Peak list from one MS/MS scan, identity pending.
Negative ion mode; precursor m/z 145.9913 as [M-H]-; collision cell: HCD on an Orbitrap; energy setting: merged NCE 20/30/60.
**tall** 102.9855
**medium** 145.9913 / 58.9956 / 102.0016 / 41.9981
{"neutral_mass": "146.9990", "precursor_ion": "C4H4NO3S-", "fragments": "102.9855 C3H3O2S-, 102.0016 C3H4NOS-, 58.9956 C2H3S-, 41.9981 CNO-", "neutral_losses": "CHNO (isocyanic acid) to 102.9855, CO2 (carbon dioxide) to 102.0016", "diagnostic_ions": "41.9981 = cyanate", "formula": "C4H5NO3S", "rdbe": "3", "class": "Organic acids and derivatives > Carboxylic acids and derivatives > Amino acids, peptides, and analogues", "groups": "carboxylic acid; thioether", "name": "Procysteine", "smiles": "S1CC(C(=O)O)NC1=O"}
